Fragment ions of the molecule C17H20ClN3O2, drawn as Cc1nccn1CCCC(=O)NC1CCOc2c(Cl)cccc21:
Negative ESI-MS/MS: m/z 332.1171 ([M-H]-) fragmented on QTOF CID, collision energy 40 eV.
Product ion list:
154.006  100 <C7H5ClNO->, 81.046  27 <C4H5N2->
126.996  12 <C6H4ClO->, 151.991  8 <C7H3ClNO->
182.039  6 <C9H9ClNO->, 182.035  2
304.084  2 <C15H15ClN3O2->
CCS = 181.3
